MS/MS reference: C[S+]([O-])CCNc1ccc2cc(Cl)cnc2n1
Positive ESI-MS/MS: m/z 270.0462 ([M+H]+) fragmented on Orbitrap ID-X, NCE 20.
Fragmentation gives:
ABUNDANT (30-100%) | 252.035 206.048
LESS ABUNDANT (5-30%) | 204.032
LOW ABUNDANCE (0-5%) | 270.046 207.055 180.032
